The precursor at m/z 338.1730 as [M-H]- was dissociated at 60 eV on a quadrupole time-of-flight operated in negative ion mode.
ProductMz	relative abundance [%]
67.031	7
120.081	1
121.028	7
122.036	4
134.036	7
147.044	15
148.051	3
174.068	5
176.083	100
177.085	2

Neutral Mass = 339.1808
Candidate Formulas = C17H21N7O (-1.4 ppm), C19H30ClNS (+4.5 ppm), C16H34ClNS2 (-5.4 ppm), C14H24F3N3O3 (+9.7 ppm); 32 CHNOPSFCl formulas within 10 ppm
Formula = C17H21N7O
Rdbe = 11
Smiles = O=C(Nc1cc(C2CCCC2)[nH]n1)c1ccn(CCn2cccn2)n1
